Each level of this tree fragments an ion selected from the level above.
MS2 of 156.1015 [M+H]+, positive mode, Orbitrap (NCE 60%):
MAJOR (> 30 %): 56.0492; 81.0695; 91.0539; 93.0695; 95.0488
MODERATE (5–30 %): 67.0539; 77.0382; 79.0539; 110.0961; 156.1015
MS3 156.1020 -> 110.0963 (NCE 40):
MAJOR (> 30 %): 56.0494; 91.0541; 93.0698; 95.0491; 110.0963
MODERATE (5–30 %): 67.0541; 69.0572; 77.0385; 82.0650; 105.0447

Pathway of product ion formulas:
C8H14NO2+ -(CH2O2)-> C7H12N+
Composition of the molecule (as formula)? C8H13NO2. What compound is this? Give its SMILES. O=C(O)C12CCC(CC1)NC2.
